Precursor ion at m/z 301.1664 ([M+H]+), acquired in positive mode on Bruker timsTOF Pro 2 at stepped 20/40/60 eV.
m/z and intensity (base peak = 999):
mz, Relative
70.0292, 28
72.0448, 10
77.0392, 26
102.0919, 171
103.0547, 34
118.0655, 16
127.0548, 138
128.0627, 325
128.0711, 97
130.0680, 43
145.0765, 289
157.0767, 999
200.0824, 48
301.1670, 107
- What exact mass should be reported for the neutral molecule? 300.1586
- What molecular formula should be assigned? C16H20N4O2
- Major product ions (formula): 157.0767 C10H9N2+; 145.0765 C9H9N2+; 102.0919 C5H12NO+
- Telltale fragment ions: 77.0392 = phenyl
- Which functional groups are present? urea, benzene ring, morpholine, pyrazole
- Suggested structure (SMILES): CC1COCCN1C(=O)NCc1ccc(-c2ccn[nH]2)cc1
